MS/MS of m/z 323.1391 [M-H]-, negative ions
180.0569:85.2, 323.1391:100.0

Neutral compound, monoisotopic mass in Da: 324.1474. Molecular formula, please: C19H20N2O3. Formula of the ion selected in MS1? C19H19N2O3-. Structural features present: carboxylic acid; amide; tertiary amine; benzene ring; piperazine. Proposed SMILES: CN1CCN(C(=O)c2ccccc2-c2ccccc2C(=O)O)CC1. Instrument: Orbitrap ID-X. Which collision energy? merged NCE 20/30/60.
